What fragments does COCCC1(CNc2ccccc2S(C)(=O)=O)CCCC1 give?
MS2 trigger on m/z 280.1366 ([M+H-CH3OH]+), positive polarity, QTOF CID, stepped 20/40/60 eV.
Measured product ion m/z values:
TALL (over 30%) at m/z 280.1365,184.0429.
MEDIUM (5 to 30%) at m/z 104.0496,105.0566,92.0496,136.0219,108.0445,77.0383,186.0391,109.0113.
SHORT (up to 5%) at m/z 109.1012,78.0467.
CCS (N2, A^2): 161.4
